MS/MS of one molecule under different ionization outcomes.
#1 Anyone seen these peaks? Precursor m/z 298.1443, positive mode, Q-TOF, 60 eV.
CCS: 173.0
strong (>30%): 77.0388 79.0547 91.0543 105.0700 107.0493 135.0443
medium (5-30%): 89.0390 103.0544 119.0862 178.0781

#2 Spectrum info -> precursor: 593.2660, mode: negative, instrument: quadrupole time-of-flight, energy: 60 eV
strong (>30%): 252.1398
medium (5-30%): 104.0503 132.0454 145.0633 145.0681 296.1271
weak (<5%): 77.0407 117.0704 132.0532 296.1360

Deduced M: 297.1370 from 298.1443 as [M+H]+, 297.1366 from 593.2660 as [2M-H]-.
Formula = C18H19NO3
Fragments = from the [2M-H]- precursor, 296.1271 C18H18NO3-, 252.1398 C17H18NO-, 132.0454 C8H6NO-, 117.0704 C9H9-, 104.0503 C7H6N-
Smiles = c1ccc(C)cc1CCC(=O)NCc1cccc(C(=O)O)c1
